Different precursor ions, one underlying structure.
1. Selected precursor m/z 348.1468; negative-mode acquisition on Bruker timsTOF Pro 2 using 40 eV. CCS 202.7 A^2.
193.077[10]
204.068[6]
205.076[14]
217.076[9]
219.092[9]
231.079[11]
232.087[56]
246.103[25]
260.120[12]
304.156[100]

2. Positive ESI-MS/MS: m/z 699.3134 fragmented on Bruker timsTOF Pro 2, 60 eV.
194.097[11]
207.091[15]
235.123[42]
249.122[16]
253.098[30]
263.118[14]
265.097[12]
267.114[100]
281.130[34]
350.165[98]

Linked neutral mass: 349.1541 from 348.1468 as [M-H]-; 349.1531 from 699.3134 as [2M+H]+
1. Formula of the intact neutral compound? C19H19N5O2
2. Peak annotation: from the [M-H]- precursor, 304.156 C18H18N5-; 246.103 C16H12N3-; 232.087 C15H10N3-; 205.076 C14H9N2-; 193.077 C13H9N2-
3. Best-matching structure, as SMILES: CCN1CC(=Cc2cnnn2C)c2nc3ccccc3c(C(=O)O)c2C1
